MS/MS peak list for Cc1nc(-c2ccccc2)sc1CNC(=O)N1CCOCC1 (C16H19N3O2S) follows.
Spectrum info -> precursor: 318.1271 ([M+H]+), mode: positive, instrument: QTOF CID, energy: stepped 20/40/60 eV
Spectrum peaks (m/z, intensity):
# mz | intensity [%] | annotation
104.0500 | 3 | 
121.0111 | 2 | 
176.0537 | 2 | C10H10NS+
188.0539 | 16 | C11H10NS+
189.0615 | 26 | C11H11NS+
231.0597 | 100 | C12H11N2OS+
318.1279 | 55 | C16H20N3O2S+
